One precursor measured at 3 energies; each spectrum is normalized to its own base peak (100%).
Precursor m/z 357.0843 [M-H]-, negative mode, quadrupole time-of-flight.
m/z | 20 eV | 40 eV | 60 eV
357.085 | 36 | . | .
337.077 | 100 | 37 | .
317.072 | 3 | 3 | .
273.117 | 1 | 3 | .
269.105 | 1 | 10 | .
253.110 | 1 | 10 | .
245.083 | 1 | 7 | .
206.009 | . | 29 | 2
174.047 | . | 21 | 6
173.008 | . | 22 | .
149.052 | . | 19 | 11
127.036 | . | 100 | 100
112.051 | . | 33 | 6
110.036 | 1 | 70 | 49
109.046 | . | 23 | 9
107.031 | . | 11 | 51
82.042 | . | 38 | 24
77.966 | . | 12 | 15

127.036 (C7H5F2-) becomes the base peak at high energy, while 337.077 (C14H14FN4O3S-) holds that role at low energy.
{"formula": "C14H16F2N4O3S", "smiles": "Cc1n[nH]c(C2OCCC2NS(=O)(=O)c2ccc(C)c(F)c2F)n1"}
